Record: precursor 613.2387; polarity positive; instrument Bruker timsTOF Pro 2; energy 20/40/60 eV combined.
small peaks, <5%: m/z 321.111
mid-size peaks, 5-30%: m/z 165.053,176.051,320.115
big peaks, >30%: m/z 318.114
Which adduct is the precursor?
[2M+Na]+
So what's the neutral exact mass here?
295.1242
Top-ranked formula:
C15H21NO3S
Annotate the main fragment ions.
318.114 C15H21NNaO3S+; 176.051 C8H11NNaS+; 165.053 C7H10NaO3+
Top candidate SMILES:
CC(C)(CC(=O)O)CC(=O)N1CCCC1c1cccs1
